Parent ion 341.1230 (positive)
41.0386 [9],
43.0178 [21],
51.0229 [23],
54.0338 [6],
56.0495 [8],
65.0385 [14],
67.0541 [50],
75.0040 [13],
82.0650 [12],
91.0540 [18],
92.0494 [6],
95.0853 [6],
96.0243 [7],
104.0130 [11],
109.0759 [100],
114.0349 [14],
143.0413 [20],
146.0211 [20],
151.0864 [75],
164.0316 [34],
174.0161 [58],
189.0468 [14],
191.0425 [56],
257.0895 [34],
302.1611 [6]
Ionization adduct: [M+H]+. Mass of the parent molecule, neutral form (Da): 340.1147. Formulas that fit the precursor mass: C18H17FN4S (-0.2 ppm), C17H24O3S2 (-2.8 ppm), C15H15F3N4O2 (+3.0 ppm), C13H26ClN2O2PS (+4.7 ppm); 38 CHNOPSFCl formulas within 5 ppm. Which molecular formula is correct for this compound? C15H15F3N4O2. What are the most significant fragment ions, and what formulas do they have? 257.0895 C12H12F3N2O+; 191.0425 C7H6F3N2O+; 174.0161 C7H3F3NO+; 151.0864 C8H11N2O+; 146.0211 C6H3F3N+; 143.0413 C6H5F2N2+; 109.0759 C6H9N2+; 67.0541 C5H7+. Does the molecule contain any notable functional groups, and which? amide, pyridine, trifluoromethyl. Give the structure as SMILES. Cc1nc(C2(NC(=O)c3ccc(C(F)(F)F)nc3)CCCC2)no1. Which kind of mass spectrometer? Orbitrap ID-X, MSn scans merged into one pseudo-MS2. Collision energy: stepped or merged NCE 20/30/40/60.
